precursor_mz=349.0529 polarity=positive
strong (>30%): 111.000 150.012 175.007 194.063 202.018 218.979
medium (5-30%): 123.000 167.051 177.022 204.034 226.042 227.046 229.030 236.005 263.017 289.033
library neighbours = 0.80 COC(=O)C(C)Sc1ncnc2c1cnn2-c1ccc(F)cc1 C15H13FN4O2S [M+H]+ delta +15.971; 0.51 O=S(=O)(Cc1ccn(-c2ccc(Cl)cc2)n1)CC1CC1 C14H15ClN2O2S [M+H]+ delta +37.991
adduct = [M+H]+
neutral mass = 348.0448
formula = C15H13ClN4O2S
fragments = 289.033 C13H10ClN4S+, 263.017 C11H8ClN4S+, 175.007 C7H3N4S+
groups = ester, methoxy, thioether, benzene ring, pyrazole, pyrimidine, aryl chloride
smiles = COC(=O)C(C)Sc1ncnc2c1cnn2-c1ccc(Cl)cc1
instrument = Bruker timsTOF Pro 2
collision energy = 60 eV
ccs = 179.1
